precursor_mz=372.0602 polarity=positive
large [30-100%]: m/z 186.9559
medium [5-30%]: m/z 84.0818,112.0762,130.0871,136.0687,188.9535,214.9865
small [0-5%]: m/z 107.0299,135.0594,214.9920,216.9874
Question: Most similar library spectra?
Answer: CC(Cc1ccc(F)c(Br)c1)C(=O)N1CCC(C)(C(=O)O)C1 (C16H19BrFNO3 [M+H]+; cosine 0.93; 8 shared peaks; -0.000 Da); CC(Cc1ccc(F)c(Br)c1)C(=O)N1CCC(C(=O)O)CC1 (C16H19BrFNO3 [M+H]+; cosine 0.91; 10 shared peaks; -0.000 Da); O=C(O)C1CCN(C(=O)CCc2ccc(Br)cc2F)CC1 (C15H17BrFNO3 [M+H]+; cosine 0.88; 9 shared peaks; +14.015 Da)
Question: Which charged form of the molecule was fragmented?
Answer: [M+H]+
Question: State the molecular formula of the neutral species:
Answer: C16H19BrFNO3
Question: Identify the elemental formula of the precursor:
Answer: C16H20BrFNO3+
Question: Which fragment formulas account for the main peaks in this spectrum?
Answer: 186.9559 C7H5BrF+; 130.0871 C6H12NO2+; 112.0762 C6H10NO+
Question: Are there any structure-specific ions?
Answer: 84.0818 = tetrahydropyridinium (piperidine type)
Question: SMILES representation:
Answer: CC(Cc1ccc(F)c(Br)c1)C(=O)N1CCCC(C(=O)O)C1
Question: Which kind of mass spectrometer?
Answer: Bruker timsTOF Pro 2
Question: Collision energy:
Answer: 40 eV
Question: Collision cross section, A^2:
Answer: 171.5
